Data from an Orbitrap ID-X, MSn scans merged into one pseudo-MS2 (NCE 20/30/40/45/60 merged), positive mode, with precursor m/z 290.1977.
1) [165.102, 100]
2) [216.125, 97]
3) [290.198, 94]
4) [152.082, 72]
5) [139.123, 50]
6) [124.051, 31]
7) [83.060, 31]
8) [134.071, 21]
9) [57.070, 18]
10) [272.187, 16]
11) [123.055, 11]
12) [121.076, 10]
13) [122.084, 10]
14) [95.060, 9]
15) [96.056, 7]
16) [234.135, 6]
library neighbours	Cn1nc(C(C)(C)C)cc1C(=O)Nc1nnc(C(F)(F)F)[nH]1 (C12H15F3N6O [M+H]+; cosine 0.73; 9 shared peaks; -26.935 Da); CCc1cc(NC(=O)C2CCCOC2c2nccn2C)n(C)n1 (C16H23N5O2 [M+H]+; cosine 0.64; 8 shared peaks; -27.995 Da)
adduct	[M+H]+
formula	C15H23N5O
precursor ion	C15H24N5O+
groups	amide; pyrazole
smiles	CCc1[nH]nc(NC(=O)c2cc(C(C)(C)C)nn2C)c1C
